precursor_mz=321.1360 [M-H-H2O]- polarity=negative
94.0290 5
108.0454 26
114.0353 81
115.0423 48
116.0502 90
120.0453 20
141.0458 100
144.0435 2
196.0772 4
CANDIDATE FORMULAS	C10H22ClFN8O2 (0.0 ppm), C18H20N4O3 (+0.9 ppm), C9H25N8O2PS (-6.0 ppm), C18H20F4N2 (-7.1 ppm); 51 CHNOPSFCl formulas within 10 ppm
FORMULA	C18H20N4O3
PRECURSOR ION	C18H17N4O2-
SMILES	Cc1noc(CC2(O)CCCN(C(=O)c3cccc4cc[nH]c34)C2)n1
NAME	1-(1H-indole-7-carbonyl)-3-[(3-methyl-1,2,4-oxadiazol-5-yl)methyl]piperidin-3-ol
INSTRUMENT	Bruker timsTOF Pro 2
COLLISION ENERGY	60 eV
CCS	183.2
